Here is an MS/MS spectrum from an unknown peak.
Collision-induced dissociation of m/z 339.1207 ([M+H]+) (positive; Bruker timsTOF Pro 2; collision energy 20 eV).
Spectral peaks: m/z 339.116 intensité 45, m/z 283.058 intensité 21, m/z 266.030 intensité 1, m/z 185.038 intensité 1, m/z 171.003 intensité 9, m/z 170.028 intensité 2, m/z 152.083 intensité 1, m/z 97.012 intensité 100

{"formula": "C16H22N2O2S2", "smiles": "c1cccc(S(=O)(=O)NC(C)(C)C)c1CNCc1cccs1", "name": "N-tert-butyl-2-({[(thiophen-2-yl)methyl]amino}methyl)benzene-1-sulfonamide"}
